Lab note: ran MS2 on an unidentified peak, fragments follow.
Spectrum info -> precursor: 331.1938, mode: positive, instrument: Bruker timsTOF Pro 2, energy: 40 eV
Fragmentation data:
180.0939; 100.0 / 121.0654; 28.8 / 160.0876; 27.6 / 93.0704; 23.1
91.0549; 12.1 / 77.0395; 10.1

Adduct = [M+H]+
Formula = C18H23FN4O
Groups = alcohol, tertiary amine, aniline nitrogen, benzene ring, pyrrolidine, pyrimidine
Smiles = CN(Cc1ccc(CO)cc1)CC1CC(F)CN1c1ccncn1
